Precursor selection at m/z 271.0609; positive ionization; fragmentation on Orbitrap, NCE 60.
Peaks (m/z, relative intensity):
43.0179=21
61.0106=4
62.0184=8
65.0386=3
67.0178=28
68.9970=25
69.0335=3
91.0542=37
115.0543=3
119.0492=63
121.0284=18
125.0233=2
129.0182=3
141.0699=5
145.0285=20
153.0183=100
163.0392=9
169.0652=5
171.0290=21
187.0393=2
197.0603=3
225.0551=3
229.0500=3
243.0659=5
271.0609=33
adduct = [M+H]+
fragments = 243.0659 C14H11O4+; 163.0392 C9H7O3+; 153.0183 C7H5O4+; 145.0285 C9H5O2+; 119.0492 C8H7O+
formula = C15H10O5
name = apigenin
smiles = O=c1cc(-c2ccc(O)cc2)oc2cc(O)cc(O)c12
